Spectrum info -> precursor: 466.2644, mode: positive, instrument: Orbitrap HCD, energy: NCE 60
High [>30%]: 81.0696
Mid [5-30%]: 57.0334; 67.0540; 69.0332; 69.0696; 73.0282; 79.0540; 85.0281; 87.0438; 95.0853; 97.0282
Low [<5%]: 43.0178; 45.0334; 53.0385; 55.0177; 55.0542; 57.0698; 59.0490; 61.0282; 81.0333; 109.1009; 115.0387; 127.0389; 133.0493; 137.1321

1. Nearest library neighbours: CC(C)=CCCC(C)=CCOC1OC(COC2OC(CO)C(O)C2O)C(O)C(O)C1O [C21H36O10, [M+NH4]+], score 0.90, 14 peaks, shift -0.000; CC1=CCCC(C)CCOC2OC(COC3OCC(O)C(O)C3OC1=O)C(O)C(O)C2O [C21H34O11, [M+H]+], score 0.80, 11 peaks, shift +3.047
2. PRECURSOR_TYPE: [M+NH4]+
3. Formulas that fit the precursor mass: C22H35ClF2N2O3 (+0.3 ppm), C21H36O10 (-0.6 ppm), C16H33FN10S2 (-2.1 ppm), C23H30F2N4O3 (+4.4 ppm), C19H35F3O8 (+4.8 ppm); 69 CHNOPSFCl formulas within 5 ppm
4. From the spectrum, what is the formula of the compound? C21H36O10
5. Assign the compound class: Terpene glycosides
6. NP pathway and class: Terpenoids > Monoterpenoids
7. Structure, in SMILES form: CC(C)=CCCC(C)=CCOC1OC(COC2OCC(O)(CO)C2O)C(O)C(O)C1O
8. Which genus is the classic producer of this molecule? Hypoxis
